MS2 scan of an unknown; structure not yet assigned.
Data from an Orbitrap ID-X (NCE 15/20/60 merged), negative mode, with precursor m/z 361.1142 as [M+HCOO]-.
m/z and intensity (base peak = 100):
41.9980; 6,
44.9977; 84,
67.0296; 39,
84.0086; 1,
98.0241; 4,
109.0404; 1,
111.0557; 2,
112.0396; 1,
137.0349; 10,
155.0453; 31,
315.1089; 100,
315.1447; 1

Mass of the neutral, [M+HCOO]- basis: 361.1142 - 44.9982 = 316.1160 Da
Neutral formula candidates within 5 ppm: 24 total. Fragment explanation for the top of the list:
C10H17ClN8O2 -1.0 ppm, 100%
C13H18F2N4OS -3.0 ppm, 100%
C15H16N4O4 -3.7 ppm, 100%
Candidate C15H16N4O4 preferred (-3.7 ppm, RDBE 10); candidates such as C10H17ClN8O2 achieve the same coverage only with more heteroatom kinds.
Assign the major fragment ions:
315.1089 C15H15N4O4-, loss of formic acid from the adduct (CH2O2)
155.0453 C6H7N2O3-, loss of C10H10N2O3
137.0349 C6H5N2O2-, loss of C10H12N2O4
67.0296 C3H3N2-, loss of C13H14N2O6
41.9980 CNO-, loss of C15H17N3O5; cyanate
Hence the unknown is O=C(CN1C(=O)CCC1=O)NCC(c1ccco1)n1cccn1, corresponding to C15H16N4O4.
